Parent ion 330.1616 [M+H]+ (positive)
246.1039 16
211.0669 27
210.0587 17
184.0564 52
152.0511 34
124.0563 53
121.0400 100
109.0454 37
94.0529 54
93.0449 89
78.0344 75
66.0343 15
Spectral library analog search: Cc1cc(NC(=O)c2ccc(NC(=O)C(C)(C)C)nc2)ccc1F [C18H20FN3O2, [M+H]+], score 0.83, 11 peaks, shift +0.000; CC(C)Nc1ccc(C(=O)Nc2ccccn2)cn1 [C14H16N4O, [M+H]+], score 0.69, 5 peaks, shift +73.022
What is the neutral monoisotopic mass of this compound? 329.1540
Anyone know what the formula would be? C18H20FN3O2
What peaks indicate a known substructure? 109.0454 = fluorobenzyl
Unsaturation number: 10
Which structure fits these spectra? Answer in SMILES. N(C(=O)C(C)(C)C)c1ccc(C(=O)Nc2cc(F)ccc2C)cn1
Instrument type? Bruker timsTOF Pro 2
Which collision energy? 60 eV
Collision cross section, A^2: 186.9
